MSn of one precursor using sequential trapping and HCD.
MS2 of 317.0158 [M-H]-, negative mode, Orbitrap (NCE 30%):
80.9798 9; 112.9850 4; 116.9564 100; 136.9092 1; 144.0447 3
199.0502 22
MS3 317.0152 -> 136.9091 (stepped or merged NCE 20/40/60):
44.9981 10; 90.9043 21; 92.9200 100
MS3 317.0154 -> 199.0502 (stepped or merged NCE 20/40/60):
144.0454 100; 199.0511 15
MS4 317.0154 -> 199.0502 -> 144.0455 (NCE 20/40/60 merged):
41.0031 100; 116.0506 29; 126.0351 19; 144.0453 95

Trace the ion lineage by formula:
C15H10ClN2O2S- -(C4H3ClS)-> C11H7N2O2- -(C2HNO)-> C9H6NO-
Molecular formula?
C15H11ClN2O2S
Structure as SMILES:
Clc1ccc(C(=O)NCc2ccnc(-c3ccco3)c2)s1
